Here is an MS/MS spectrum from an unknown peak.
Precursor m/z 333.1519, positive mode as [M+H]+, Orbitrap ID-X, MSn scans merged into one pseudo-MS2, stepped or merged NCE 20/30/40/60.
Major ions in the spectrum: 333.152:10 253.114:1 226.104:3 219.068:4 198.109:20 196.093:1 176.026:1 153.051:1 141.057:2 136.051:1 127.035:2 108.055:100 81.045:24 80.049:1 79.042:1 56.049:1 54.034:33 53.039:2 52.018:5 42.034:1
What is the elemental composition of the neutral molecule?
C17H18F2N4O
Assigned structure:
O=C(C1NCc2[nH]ncc21)N1CCC(c2cccc(F)c2F)CC1
